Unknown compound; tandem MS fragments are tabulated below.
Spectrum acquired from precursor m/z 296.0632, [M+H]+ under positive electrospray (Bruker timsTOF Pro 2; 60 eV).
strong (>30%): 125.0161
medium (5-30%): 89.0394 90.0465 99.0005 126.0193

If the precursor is [M+H]+, then M = 296.0632 - 1.0073 = 295.0559 Da.
Taking C13H14ClN3OS from the 50 candidates at 10 ppm (+4.4 ppm error, RDBE 8).
What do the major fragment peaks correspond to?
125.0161 C5H5N2S+, loss of C8H10ClNO
99.0005 C3H3N2S+, loss of C10H12ClNO
89.0394 C7H5+, loss of C6H10ClN3OS
Substructures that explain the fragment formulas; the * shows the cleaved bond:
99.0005 *Cc1nnsc1*
89.0394 *Cc1ccc(*)cc1
It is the C13H14ClN3OS compound drawn as CCc1nnsc1C(=O)N(C)Cc1ccc(Cl)cc1.
